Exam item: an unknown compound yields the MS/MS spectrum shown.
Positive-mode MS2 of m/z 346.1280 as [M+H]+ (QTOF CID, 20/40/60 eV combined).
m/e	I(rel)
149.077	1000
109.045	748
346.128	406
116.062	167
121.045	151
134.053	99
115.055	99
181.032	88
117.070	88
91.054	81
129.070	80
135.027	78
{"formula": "C19H20FNO2S", "rdbe": "10", "smiles": "O=S1(=O)CCC(NCC2(c3ccccc3F)CC2)c2ccccc21"}
